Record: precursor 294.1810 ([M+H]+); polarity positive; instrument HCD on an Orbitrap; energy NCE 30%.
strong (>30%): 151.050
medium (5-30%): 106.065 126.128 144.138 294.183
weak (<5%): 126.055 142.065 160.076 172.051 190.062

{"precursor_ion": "C15H24N3O3+", "formula": "C15H23N3O3", "rdbe": "6", "groups": "alcohol, methoxy, urea, pyridine", "name": "5-hydroxy-N-(2-methoxypyridin-4-yl)-3,3-dimethylazepane-1-carboxamide", "smiles": "COc1cc(NC(=O)N2CCC(O)CC(C)(C)C2)ccn1"}
